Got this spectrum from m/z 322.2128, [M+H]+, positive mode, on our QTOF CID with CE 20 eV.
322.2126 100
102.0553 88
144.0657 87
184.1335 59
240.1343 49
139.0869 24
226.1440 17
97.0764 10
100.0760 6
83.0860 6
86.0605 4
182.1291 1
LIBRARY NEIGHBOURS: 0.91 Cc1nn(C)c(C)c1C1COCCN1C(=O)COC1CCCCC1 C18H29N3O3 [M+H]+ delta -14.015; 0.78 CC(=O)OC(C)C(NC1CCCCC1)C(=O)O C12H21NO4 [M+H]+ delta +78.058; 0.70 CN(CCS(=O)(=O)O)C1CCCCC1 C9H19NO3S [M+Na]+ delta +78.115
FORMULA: C17H27N3O3
FRAGMENTS: 184.1335 C10H18NO2+, 144.0657 C6H10NO3+, 102.0553 C4H8NO2+
SMILES: Cc1n[nH]c(C)c1C1COCCN1C(=O)COC1CCCCC1
NAME: 2-(cyclohexyloxy)-1-[3-(3,5-dimethyl-1H-pyrazol-4-yl)morpholin-4-yl]ethan-1-one
